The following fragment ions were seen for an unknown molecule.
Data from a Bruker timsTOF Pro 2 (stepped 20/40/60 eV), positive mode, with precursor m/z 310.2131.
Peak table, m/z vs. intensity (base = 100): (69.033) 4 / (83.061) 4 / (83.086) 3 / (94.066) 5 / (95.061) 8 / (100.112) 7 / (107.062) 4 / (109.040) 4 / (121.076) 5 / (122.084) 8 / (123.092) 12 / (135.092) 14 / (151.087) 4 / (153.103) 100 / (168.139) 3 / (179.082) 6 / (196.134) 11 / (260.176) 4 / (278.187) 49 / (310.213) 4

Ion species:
[M+H]+
Monoisotopic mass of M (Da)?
309.2052
What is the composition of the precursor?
C16H28N3O3+
Annotated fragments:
278.187 C15H24N3O2+; 196.134 C11H18NO2+; 153.103 C8H13N2O+; 135.092 C8H11N2+; 123.092 C7H11N2+
Peak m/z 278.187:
C15H24N3O2+
Losses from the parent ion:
CH4O (methanol) to 278.187
From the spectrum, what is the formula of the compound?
C16H27N3O3
Rings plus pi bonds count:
5
Groups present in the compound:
amide, methoxy, pyrazole
In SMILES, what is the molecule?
CCC(CC)(CNC(=O)C1CCOC1c1ccnn1C)OC
Assigned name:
(2R,3R)-N-(2-ethyl-2-methoxybutyl)-2-(1-methyl-1H-pyrazol-5-yl)oxolane-3-carboxamide
